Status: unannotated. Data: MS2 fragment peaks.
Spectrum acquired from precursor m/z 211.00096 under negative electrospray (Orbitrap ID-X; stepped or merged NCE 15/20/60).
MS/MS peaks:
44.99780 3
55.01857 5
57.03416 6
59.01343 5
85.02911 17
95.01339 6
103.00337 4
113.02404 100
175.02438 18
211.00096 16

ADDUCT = [M+Cl]-
FORMULA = C6H8O6
GROUPS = lactone; aldehyde; alcohol
SMILES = O=CC(O)C1OC(=O)C(O)C1O
NAME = D-Glucurono-3,6-lactone
